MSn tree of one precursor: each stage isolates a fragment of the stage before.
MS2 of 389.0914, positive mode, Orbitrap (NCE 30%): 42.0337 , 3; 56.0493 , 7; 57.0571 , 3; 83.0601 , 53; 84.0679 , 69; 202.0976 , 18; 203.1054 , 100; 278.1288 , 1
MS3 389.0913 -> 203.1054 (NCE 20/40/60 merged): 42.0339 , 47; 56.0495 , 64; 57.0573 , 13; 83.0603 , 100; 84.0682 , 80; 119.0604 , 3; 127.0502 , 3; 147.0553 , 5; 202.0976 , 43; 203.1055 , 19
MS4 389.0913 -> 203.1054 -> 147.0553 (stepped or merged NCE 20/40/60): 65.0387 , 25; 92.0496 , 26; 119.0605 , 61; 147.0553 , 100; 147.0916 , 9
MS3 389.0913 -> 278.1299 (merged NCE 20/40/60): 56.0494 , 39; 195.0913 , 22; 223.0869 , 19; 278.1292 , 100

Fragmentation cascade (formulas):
C17H17N4O5S+ -(C6H4NO4S)-> C11H13N3O+
Ionized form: [M+H]+. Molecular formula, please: C17H16N4O5S. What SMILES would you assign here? Cc1c(NS(=O)(=O)c2ccccc2[N+](=O)[O-])c(=O)n(-c2ccccc2)n1C.
